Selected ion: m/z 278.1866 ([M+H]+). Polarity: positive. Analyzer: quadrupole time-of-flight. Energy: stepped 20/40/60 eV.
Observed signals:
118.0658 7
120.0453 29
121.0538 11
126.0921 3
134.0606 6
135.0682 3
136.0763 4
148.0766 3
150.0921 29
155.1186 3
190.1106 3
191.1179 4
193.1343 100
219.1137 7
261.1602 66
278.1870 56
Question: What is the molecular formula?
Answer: C15H23N3O2
Question: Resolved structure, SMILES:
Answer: COc1ccccc1N1CCN(C(=O)C(C)CN)CC1
Question: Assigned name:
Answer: 3-amino-1-[4-(2-methoxyphenyl)piperazin-1-yl]-2-methylpropan-1-one
